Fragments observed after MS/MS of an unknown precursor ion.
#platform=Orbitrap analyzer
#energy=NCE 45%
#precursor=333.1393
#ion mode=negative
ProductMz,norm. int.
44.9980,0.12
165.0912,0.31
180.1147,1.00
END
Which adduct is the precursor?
[M-H]-
From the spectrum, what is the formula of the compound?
C16H22N4O2S
Structural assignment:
CC(NC(=O)Nc1cc(C2CCCOC2)nn1C)c1cccs1
